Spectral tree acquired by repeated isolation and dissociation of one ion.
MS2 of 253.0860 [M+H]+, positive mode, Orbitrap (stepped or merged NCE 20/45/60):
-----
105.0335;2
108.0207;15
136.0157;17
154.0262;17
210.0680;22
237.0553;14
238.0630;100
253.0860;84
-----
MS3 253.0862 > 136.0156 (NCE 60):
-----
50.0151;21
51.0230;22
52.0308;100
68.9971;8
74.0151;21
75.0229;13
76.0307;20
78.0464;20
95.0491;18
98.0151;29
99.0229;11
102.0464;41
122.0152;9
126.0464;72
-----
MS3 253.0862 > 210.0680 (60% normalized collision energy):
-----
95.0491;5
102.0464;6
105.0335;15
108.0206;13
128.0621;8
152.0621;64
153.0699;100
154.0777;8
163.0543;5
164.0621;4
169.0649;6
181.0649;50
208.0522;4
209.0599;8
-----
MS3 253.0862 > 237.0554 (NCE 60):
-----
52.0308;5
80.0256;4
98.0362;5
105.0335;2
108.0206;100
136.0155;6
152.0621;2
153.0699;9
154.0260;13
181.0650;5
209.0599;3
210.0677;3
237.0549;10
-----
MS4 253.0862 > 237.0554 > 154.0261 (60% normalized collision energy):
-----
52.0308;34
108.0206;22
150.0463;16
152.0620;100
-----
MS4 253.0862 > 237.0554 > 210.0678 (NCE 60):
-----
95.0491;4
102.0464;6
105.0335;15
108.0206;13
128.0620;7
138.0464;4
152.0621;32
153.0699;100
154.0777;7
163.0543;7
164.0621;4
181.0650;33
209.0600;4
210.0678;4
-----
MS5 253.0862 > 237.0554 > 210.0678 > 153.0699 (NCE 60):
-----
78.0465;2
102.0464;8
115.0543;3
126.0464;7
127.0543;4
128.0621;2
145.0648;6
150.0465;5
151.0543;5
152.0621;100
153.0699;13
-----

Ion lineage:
C16H13O3+ -(C2H3O)-> C14H10O2+
C16H13O3+ -(CH4)-> C15H9O3+
Elemental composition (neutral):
C16H12O3
Assigned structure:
COc1cccc2oc(-c3ccccc3)cc(=O)c12
Substance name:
5-Methoxyflavone
